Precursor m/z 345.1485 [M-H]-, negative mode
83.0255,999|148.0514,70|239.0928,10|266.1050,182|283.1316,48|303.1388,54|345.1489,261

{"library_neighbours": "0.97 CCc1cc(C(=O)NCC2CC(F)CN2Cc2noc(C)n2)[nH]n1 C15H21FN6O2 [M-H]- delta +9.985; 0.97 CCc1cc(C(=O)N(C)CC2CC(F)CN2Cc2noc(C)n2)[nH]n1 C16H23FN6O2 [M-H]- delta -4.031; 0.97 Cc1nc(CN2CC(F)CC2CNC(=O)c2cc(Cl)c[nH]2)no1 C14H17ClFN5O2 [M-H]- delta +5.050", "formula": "C16H19FN6O2", "precursor_ion": "C16H18FN6O2-", "smiles": "Cc1nc(CN2CC(F)CC2CN(C)C(=O)c2cc(C#N)c[nH]2)no1", "instrument": "Bruker timsTOF Pro 2", "collision_energy": "20 eV", "ccs": "180.0"}
